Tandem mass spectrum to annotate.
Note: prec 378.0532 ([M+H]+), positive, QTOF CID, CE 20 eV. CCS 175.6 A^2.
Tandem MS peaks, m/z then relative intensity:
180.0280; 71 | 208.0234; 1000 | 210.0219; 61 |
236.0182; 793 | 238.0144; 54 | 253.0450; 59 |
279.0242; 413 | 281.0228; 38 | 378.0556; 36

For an [M+H]+ ion, the uncharged species has mass 378.0532 - 1.0073 = 377.0459 Da.
formula_candidates=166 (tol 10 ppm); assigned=C14H11F4N3O3S; error=+0.5 ppm; rdbe=9
Going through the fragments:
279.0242 C12H8FN2O3S+, loss of C2H4F3N
236.0182 C11H7FNO2S+, loss of C3H5F3N2O
Hit: 1-{2-[4-(2-fluorophenyl)-2-oxo-2,3-dihydro-1,3-thiazol-3-yl]acetyl}-3-(2,2,2-trifluoroethyl)urea, C14H11F4N3O3S, O=C(Cn1c(-c2ccccc2F)csc1=O)NC(=O)NCC(F)(F)F
